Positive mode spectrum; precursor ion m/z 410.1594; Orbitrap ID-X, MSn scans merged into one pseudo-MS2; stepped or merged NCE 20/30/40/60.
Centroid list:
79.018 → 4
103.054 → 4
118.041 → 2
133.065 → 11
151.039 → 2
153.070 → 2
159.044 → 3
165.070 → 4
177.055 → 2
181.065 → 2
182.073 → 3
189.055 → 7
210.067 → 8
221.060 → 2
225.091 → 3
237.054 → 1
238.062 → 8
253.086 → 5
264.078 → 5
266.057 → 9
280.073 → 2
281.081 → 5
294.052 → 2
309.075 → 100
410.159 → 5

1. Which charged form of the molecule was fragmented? [M+H]+
2. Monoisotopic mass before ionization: 409.1525
3. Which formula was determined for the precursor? C23H24NO6+
4. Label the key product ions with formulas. 309.075 C18H13O5+; 266.057 C16H10O4+; 133.065 C9H9O+
5. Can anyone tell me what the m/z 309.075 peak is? C18H13O5+
6. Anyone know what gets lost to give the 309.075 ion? C5H11NO
7. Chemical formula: C23H23NO6
8. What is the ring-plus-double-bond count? 13
9. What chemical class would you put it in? Organoheterocyclic compounds > Benzopyrans > 1-benzopyrans
10. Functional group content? amide, methoxy, benzene ring
11. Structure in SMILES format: COc1ccc2c(=O)c(Oc3ccc(C(=O)NCC4CCCO4)cc3)c(C)oc2c1
